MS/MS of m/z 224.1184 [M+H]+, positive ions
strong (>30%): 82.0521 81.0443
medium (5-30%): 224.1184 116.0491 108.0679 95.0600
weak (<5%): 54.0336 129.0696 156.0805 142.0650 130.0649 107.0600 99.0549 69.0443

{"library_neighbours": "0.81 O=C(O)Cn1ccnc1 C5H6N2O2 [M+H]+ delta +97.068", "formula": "C14H13N3", "smiles": "N#Cc1ccc(C2CCCc3cncn32)cc1", "name": "Fadrozole", "instrument": "Orbitrap ID-X", "collision_energy": "NCE 45"}
